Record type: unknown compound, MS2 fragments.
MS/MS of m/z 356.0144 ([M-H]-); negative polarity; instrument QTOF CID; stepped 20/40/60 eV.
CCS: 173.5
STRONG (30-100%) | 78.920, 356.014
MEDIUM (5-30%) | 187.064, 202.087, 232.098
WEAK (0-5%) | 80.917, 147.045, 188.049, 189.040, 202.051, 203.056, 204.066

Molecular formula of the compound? C14H16BrNO5. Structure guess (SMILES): COc1cc(C(=O)N2CCCC2C(=O)O)cc(OC)c1Br.
